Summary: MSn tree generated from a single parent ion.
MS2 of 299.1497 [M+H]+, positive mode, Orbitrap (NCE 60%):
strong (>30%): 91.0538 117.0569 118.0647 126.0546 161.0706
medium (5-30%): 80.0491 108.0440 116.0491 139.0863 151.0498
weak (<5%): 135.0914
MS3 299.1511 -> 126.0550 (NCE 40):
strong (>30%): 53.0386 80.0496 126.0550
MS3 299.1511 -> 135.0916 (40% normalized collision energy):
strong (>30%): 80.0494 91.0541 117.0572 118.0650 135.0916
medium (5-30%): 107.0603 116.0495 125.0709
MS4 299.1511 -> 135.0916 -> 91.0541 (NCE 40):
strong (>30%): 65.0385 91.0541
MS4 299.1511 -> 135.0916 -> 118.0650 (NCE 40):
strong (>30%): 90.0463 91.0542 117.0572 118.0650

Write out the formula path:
C16H19N4O2+ -(C8H8N2O2)-> C8H11N2+ -(CH4N2)-> C7H7+
C16H19N4O2+ -(C8H8N2O2)-> C8H11N2+ -(H3N)-> C8H8N+
Q: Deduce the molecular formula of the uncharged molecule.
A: C16H18N4O2
Q: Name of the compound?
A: 1-(6-cyclopropylpyridin-2-yl)-3-methyl-3-[(6-oxo-1,6-dihydropyridin-2-yl)methyl]urea
Q: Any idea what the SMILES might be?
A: CN(Cc1cccc(=O)[nH]1)C(=O)Nc1cccc(C2CC2)n1
